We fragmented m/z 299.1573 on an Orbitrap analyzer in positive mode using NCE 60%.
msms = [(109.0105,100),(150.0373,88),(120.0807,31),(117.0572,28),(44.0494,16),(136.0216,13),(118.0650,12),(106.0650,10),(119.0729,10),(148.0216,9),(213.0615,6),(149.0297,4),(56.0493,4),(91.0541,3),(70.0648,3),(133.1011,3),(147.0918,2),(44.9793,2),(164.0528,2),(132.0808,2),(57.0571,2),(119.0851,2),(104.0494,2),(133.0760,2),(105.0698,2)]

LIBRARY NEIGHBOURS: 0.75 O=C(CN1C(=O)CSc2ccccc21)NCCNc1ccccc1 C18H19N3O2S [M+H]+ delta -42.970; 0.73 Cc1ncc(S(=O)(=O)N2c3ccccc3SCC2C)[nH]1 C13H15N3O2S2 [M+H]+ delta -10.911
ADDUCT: [M+H]+
NEUTRAL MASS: 298.1504
FORMULA: C18H22N2S
PRECURSOR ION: C18H23N2S+
FRAGMENTS: 150.0373 C8H8NS+; 136.0216 C7H6NS+; 120.0807 C8H10N+; 118.0650 C8H8N+; 117.0572 C8H7N+; 109.0105 C6H5S+; 106.0650 C7H8N+; 44.0494 C2H6N+
CLASS: Organoheterocyclic compounds > Diazinanes > Piperazines
GROUPS: secondary amine; aniline nitrogen; benzene ring; piperazine
SMILES: Cc1ccc(Sc2ccccc2N2CCNCC2)c(C)c1
NAME: Vortioxetine
